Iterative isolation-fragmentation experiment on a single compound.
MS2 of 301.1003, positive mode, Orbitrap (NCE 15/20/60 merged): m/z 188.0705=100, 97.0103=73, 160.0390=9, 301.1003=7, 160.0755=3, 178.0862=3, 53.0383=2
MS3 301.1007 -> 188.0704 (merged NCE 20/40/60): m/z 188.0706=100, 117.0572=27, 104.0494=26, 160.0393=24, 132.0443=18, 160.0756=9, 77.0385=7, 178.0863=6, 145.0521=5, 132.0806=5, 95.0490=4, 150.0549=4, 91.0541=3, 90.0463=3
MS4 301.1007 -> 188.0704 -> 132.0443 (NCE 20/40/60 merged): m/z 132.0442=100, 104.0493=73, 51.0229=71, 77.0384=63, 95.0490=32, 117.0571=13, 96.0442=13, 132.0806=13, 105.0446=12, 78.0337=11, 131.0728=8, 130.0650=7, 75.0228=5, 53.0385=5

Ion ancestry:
C16H17N2O2S+ -(C5H7NS)-> C11H10NO2+ -(C3H4O)-> C8H6NO+
So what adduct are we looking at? [M+H]+
Formula: C16H16N2O2S
Enter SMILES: CCN1C(=O)Cc2cc(C(=O)NCc3cccs3)ccc21
Name: 1-ETHYL-2-OXO-N-[(THIOPHEN-2-YL)METHYL]-2,3-DIHYDRO-1H-INDOLE-5-CARBOXAMIDE
